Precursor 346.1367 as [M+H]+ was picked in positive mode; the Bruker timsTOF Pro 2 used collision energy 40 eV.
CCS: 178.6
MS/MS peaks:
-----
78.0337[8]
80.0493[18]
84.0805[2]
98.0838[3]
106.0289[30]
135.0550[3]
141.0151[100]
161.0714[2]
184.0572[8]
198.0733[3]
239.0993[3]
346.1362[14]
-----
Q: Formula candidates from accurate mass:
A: C18H17F2N3O2 (+1.6 ppm), C23H20ClN (+2.9 ppm), C15H21F2N3O2S (-8.2 ppm), C13H15F4N7 (-8.9 ppm), C16H25FNO2PS (-9.7 ppm); 66 CHNOPSFCl formulas within 10 ppm
Q: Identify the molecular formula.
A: C18H17F2N3O2
Q: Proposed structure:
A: O=C(c1ccncc1)N1CCCN(C(=O)c2c(F)cccc2F)CC1
